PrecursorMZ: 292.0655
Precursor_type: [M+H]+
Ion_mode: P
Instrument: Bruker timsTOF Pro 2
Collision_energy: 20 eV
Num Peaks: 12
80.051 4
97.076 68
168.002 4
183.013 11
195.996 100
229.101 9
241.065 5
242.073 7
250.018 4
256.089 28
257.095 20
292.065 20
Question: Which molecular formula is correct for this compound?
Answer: C14H11ClFN3O
Question: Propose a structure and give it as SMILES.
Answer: Fc1ccc2[nH]c(-c3nc(CC4CC4)no3)c(Cl)c2c1
